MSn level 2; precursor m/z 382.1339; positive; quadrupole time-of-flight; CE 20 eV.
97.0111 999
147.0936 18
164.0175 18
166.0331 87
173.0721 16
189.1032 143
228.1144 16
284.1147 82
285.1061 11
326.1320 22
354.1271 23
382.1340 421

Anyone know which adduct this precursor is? [M+H]+
Which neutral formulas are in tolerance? C19H19N5O2S (+1.8 ppm), C18H24ClN3O2S (-3.0 ppm), C11H26ClF2N5OS2 (+8.1 ppm); 118 CHNOPSFCl formulas within 10 ppm
Top-ranked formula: C19H19N5O2S
Compound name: N-(2-{1-[(thiophen-2-yl)methyl]-1H-1,2,3-triazole-4-carbonyl}-1,2,3,4-tetrahydroisoquinolin-5-yl)acetamide
Structure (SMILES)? CC(=O)Nc1cccc2c1CCN(C(=O)c1cn(Cc3cccs3)nn1)C2
